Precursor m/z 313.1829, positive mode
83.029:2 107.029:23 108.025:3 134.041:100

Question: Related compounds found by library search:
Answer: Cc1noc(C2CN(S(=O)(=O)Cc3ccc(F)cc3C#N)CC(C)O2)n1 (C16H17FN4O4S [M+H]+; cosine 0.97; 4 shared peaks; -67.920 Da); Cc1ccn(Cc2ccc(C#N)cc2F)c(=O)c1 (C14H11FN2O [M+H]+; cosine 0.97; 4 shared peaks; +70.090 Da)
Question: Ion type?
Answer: [M+H]+
Question: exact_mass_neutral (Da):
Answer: 312.1750
Question: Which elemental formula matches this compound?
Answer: C18H21FN4
Question: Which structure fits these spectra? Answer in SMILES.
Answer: Cc1cc(C)n(CC2CCCN2Cc2ccc(F)cc2C#N)n1
Question: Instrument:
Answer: Bruker timsTOF Pro 2
Question: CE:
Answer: 60 eV
Question: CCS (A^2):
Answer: 168.5
